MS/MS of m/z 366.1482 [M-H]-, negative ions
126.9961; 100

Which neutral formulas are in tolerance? C19H26ClNO4 (+1.2 ppm), C12H20F3N7O3 (-6.8 ppm), C20H24F3NS (-7.3 ppm); 72 CHNOPSFCl formulas within 10 ppm. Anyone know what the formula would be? C19H26ClNO4. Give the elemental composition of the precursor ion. C19H25ClNO4-. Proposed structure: CC1CN(CCOc2ccc(C(=O)O)cc2Cl)CC2(CCCCC2)O1. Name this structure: 3-chloro-4-(2-{2-methyl-1-oxa-4-azaspiro[5.5]undecan-4-yl}ethoxy)benzoic acid. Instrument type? Bruker timsTOF Pro 2. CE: 60 eV. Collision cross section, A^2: 196.3.
